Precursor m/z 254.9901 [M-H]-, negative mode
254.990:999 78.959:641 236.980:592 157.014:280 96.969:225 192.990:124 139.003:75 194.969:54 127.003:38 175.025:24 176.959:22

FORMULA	C6H9O9P
FRAGMENTS	236.980 C6H6O8P-, 192.990 C5H6O6P-, 157.014 C6H5O5-, 96.969 H2O4P-, 78.959 O3P-
NEUTRAL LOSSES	H2O (water) to 236.980, H3O4P (phosphoric acid) to 157.014
DIAGNOSTIC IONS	96.969 = dihydrogen phosphate, 78.959 = metaphosphate
CLASS	Dihydrofurans / Furanones
SMILES	C1(C(O)CO)OC(=O)C(OP(=O)(O)O)=C1O
NAME	L-Ascorbic acid 2-phosphate
INSTRUMENT	Orbitrap ID-X
COLLISION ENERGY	NCE 20
